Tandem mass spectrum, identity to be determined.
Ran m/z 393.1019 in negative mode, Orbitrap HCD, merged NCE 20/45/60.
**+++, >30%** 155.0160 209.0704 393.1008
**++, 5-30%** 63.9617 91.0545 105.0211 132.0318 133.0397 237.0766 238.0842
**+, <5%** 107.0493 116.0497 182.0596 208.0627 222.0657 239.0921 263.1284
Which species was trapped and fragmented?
[M-H]-
Formula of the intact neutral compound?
C20H18N4O3S
Groups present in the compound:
aniline nitrogen, benzene ring, pyrazole, pyrimidine
What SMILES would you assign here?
Cc1ccc(S(=O)(=O)c2c(Nc3ccccc3)[nH]n3c(=O)cc(C)nc23)cc1
